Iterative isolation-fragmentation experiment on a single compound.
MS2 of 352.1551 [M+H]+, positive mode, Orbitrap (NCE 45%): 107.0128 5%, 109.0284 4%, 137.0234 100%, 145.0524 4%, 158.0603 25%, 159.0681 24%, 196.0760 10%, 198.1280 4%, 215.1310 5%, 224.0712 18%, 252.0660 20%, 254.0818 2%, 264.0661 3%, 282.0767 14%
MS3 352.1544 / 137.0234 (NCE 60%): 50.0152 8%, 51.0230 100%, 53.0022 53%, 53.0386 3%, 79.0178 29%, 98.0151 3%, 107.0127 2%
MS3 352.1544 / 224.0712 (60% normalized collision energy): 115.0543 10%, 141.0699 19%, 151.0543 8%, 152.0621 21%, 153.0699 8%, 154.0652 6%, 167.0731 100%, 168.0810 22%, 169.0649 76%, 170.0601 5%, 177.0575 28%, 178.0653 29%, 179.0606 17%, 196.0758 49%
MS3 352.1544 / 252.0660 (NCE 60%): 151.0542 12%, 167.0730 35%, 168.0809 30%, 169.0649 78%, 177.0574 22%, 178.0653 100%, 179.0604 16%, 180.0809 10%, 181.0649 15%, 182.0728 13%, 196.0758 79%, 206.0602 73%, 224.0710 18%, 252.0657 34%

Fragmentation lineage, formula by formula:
C21H22NO4+, minus C14H17NO gives C7H5O3+
C21H22NO4+, minus C7H12O2 gives C14H10NO2+
C21H22NO4+, minus C6H12O gives C15H10NO3+
formula	C21H21NO4
smiles	CCCCCN1C(=O)C2(COc3cc4c(cc32)OCO4)c2ccccc21
